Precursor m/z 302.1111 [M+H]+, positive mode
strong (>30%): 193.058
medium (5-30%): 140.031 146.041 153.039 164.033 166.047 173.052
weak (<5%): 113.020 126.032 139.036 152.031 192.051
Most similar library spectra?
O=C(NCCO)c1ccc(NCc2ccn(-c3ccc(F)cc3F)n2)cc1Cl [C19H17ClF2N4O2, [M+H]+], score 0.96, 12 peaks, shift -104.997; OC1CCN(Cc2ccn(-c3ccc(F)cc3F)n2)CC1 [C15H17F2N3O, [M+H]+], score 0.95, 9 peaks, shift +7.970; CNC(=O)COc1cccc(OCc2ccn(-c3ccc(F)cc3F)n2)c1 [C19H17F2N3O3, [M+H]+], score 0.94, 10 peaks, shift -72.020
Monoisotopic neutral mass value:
301.1027
Which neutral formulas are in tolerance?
C11H11N9O2 (+0.8 ppm), C9H24N3O2PS2 (-3.1 ppm), C16H13F2N3O (+3.8 ppm); 39 CHNOPSFCl formulas within 10 ppm
What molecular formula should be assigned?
C16H13F2N3O
MS2 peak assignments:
193.058 C10H7F2N2+, 164.033 C9H4F2N+, 146.041 C9H5FN+
Output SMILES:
Cc1ccn(Cc2ccn(-c3ccc(F)cc3F)n2)c(=O)c1
MS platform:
Bruker timsTOF Pro 2
CE:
40 eV
Collision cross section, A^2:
165.8
